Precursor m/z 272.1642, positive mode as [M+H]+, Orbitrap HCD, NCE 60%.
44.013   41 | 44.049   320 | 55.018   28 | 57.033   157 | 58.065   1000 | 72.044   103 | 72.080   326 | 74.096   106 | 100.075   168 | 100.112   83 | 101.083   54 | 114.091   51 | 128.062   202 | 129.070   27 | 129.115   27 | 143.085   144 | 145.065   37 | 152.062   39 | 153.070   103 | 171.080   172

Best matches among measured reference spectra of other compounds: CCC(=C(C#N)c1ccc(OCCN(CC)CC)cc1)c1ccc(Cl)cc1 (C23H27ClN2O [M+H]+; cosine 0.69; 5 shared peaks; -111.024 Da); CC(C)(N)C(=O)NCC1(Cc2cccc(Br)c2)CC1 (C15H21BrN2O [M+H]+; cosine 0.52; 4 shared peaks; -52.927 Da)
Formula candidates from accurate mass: C17H21NO2 (-1.1 ppm), C8H23FN5O2P (-1.5 ppm), C12H22ClN5 (+2.0 ppm), C12H21F4NO (+3.7 ppm), C12H24F3NS (-4.5 ppm); 9 CHNOPSFCl formulas within 5 ppm
Candidate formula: C17H21NO2
Class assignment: Benzenoids / Naphthalenes
Structure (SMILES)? CCN(CC)C(=O)C(C)Oc1cccc2ccccc12
Title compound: Napropamide
